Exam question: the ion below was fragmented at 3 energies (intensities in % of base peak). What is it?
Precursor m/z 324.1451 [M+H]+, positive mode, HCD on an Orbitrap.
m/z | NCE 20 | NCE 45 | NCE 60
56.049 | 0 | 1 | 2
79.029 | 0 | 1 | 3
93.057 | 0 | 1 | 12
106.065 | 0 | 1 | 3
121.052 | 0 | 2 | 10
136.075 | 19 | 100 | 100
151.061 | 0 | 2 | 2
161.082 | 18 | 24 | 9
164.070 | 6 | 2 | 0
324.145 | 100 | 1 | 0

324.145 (C17H18N5O2+) dominates at low energy and 136.075 (C8H10NO+) at high energy.
{"fragments": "161.082 C8H9N4+, 136.075 C8H10NO+, 93.057 C6H7N+", "formula": "C17H17N5O2", "smiles": "COc1ccc(NC(=O)c2ccc3nnc(C4CC4)n3n2)c(C)c1", "name": "3-cyclopropyl-N-(4-methoxy-2-methylphenyl)-[1,2,4]triazolo[4,3-b]pyridazine-6-carboxamide"}
